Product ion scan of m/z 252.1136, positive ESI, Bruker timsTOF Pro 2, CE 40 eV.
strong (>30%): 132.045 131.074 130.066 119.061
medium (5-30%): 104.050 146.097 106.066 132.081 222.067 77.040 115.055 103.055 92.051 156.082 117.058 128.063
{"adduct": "[M+H-NH3]+", "neutral_mass": "268.1324", "candidate_formulas": "C7H18ClFN8 (+0.6 ppm), C12H25FOS2 (-0.8 ppm), C15H16N4O (+1.7 ppm); 18 CHNOPSFCl formulas within 10 ppm", "formula": "C15H16N4O", "precursor_ion": "C15H14N3O+", "diagnostic_ions": "77.040 = phenyl", "rdbe": "10", "name": "N-[3-(aminomethyl)phenyl]-2-cyclopropylpyrimidine-4-carboxamide", "smiles": "NCc1cccc(NC(=O)c2ccnc(C3CC3)n2)c1"}
